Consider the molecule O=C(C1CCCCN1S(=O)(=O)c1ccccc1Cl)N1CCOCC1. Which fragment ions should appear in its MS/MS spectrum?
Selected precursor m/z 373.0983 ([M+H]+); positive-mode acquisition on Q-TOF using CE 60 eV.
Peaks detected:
74.016 3 C6H2+
75.023 8 C6H3+
84.081 3 C5H10N+
111.000 100 C6H4Cl+
139.006 10
174.962 8 C6H4ClO2S+
